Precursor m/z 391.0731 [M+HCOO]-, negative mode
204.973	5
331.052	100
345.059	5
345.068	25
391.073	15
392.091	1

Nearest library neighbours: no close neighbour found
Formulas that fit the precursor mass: C14H19ClN2O4S (-1.5 ppm), C17H15ClN2O4 (+8.3 ppm), C16H17ClF2O4 (-10.0 ppm); 113 CHNOPSFCl formulas within 10 ppm
Formula: C14H19ClN2O4S
Please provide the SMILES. COc1ccc(S(=O)(=O)N2CCCC(CC(N)=O)C2)cc1Cl
MS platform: Bruker timsTOF Pro 2
CE: 20 eV
CCS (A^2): 183.1
